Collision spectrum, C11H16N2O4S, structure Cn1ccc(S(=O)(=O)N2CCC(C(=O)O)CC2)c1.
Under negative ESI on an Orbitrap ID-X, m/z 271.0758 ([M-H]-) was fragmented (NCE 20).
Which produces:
144.0119:9[C5H6NO2S-] 159.0227:7[C5H7N2O2S-] 227.0851:39[C10H15N2O2S-] 271.0749:100[C11H15N2O4S-]
